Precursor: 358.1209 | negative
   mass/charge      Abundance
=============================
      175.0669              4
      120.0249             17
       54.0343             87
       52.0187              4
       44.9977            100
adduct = [M+HCOO]-
neutral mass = 313.1227
formula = C17H16FN3O2
fragments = 175.0669 C10H8FN2-; 54.0343 C3H4N-; 52.0187 C3H2N-
groups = amide; benzene ring; furan; pyrazole; aryl fluoride
smiles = Cn1nc(-c2ccc(F)cc2)cc1C(=O)NCCc1ccoc1
instrument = Orbitrap ID-X
collision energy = NCE 60
